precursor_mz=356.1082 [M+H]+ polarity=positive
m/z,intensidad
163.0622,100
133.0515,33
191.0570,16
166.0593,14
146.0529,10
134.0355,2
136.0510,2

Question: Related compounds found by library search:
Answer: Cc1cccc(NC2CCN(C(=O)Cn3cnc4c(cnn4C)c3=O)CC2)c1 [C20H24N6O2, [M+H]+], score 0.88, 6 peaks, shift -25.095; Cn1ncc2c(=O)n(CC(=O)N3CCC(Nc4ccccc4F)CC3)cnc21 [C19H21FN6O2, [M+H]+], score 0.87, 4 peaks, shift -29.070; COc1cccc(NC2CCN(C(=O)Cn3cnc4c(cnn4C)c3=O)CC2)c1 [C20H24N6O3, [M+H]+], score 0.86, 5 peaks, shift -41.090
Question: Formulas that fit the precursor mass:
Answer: C13H12F3N7O2 (+1.3 ppm), C23H17NOS (-6.1 ppm), C15H19ClFN5S (-6.9 ppm); 92 CHNOPSFCl formulas within 10 ppm
Question: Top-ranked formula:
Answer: C13H12F3N7O2
Question: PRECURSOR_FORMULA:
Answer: C13H13F3N7O2+
Question: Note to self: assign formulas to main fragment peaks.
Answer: 191.0570 C8H7N4O2+; 166.0593 C5H7F3N3+; 146.0529 C5H6F2N3+
Question: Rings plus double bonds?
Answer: 10
Question: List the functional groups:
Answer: amide, pyrazole, pyrimidine, trifluoromethyl
Question: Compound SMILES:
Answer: Cn1nc(C(F)(F)F)cc1NC(=O)Cn1cnc2c(cnn2C)c1=O
Question: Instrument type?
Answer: Bruker timsTOF Pro 2
Question: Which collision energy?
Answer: 40 eV
Question: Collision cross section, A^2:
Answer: 179.0
